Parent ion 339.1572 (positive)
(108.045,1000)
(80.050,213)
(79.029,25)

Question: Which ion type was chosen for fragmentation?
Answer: [M+H]+
Question: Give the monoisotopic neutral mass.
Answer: 338.1491
Question: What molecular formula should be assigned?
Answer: C17H18N6O2
Question: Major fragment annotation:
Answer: 108.045 C6H6NO+, 80.050 C5H6N+
Question: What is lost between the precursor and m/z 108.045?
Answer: C11H13N5O
Question: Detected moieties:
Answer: amide, piperidine, pyrimidine
Question: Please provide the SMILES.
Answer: Cn1cccc1C(=O)N1CCCCC1c1nc(-c2ncccn2)no1
Question: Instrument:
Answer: Bruker timsTOF Pro 2
Question: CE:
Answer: 60 eV
Question: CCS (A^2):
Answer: 177.0
